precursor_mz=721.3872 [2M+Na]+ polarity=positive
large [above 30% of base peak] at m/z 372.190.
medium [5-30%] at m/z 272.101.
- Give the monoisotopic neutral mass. 349.2002
- Give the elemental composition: C18H27N3O4
- Assigned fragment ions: 372.190 C18H27N3NaO4+, 272.101 C12H15N3NaO3+
- Chemical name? methyl 3-ethoxy-2,2-dimethyl-1-{4H,5H,6H,7H-pyrazolo[1,5-a]pyridine-3-amido}cyclobutane-1-carboxylate
- 2D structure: CCOC1CC(NC(=O)c2cnn3c2CCCC3)(C(=O)OC)C1(C)C
- MS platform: Bruker timsTOF Pro 2
- Which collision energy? 60 eV
- Collision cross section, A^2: 269.4
